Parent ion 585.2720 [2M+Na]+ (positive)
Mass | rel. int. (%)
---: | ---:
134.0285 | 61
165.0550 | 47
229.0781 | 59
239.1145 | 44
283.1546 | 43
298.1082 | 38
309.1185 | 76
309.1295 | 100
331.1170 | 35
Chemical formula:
C15H20FNO3
Suggested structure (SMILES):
CC(Oc1cccc(F)c1)C(=O)NC(C)C1CCOC1
Which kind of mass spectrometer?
Bruker timsTOF Pro 2
Which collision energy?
60 eV
